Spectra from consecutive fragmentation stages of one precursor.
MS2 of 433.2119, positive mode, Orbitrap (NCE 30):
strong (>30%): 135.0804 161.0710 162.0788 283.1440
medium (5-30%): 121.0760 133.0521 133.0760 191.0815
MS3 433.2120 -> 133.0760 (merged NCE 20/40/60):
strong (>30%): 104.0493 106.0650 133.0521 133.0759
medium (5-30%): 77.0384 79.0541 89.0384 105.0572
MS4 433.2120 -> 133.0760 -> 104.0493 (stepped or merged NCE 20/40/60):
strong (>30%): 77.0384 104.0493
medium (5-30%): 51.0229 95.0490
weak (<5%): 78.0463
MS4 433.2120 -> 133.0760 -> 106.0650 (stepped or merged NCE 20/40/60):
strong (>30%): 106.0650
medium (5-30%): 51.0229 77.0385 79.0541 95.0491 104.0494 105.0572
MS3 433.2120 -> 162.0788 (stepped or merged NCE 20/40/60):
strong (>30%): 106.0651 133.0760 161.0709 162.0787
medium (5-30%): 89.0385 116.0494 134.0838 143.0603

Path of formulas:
C26H29N2O4+ -(C18H20O4)-> C8H9N2+ -(CH3N)-> C7H6N+
C26H29N2O4+ -(C18H20O4)-> C8H9N2+ -(CHN)-> C7H8N+
C26H29N2O4+ -(C17H19O3)-> C9H10N2O+
{"adduct": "[M+H]+", "formula": "C26H28N2O4", "smiles": "Cc1cccc(C)c1OCC(=O)Nc1cccc(NC(=O)COc2c(C)cccc2C)c1"}
